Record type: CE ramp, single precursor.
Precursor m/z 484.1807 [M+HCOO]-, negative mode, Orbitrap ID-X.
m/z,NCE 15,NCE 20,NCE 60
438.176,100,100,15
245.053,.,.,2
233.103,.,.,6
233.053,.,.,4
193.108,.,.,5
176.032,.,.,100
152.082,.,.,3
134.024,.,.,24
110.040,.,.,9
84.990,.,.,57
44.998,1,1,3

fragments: 438.176 C20H23F3N5O3-; 84.990 CF3O-
formula: C20H24F3N5O3
smiles: C1CN(CC(=O)Nc2ccc(OC(F)(F)F)cc2)CCC1c1nn(C)c(=O)n1C1CC1
